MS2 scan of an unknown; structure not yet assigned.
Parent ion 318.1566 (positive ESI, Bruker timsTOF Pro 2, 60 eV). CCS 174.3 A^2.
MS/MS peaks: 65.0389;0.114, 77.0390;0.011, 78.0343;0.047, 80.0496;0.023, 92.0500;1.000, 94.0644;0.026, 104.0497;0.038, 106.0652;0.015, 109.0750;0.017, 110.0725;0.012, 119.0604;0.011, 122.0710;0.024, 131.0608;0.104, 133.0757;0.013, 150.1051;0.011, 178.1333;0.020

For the [M+H]+ case the neutral comes to 318.1566 - 1.0073 = 317.1493 Da.
Elemental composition C15H19N5O3 (+1.7 ppm, RDBE 9), picked from 31 formulas within 10 ppm.
Proposed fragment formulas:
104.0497 C7H6N+, loss of C8H14N4O3
92.0500 C6H6N+, loss of C9H14N4O3
78.0343 C5H4N+, loss of C10H16N4O3
65.0389 C5H5+, loss of C10H15N5O3
Fragments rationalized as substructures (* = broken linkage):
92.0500 *Cc1ccccn1
78.0343 *c1ccccn1
Note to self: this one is CC1CN(C(=O)c2cn(Cc3ccccn3)nn2)CC(CO)O1, C15H19N5O3.
Exact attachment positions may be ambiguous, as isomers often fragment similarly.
